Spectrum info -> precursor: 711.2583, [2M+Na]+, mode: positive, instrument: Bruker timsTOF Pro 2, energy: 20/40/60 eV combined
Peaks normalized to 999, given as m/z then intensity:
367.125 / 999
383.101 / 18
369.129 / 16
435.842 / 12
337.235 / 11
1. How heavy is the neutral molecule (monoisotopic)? 344.1348
2. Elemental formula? C16H19F3N2O3
3. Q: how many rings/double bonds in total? 7
